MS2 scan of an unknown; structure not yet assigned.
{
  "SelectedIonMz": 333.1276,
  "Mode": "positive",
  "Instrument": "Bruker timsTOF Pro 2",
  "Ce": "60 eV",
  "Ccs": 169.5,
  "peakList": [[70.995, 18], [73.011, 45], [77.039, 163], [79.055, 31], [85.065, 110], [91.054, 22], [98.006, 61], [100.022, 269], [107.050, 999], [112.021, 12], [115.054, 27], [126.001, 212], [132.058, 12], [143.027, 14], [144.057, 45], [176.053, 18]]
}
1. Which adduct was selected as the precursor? [M+H]+
2. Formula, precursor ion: C17H21N2O3S+
3. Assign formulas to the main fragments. 126.001 C5H4NOS+, 107.050 C7H7O+, 100.022 C4H6NS+
4. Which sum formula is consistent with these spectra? C17H20N2O3S
5. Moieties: amide; benzene ring; thiazole
6. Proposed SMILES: c1cc(OCC2CCCO2)ccc1CNC(=O)c1scnc1C
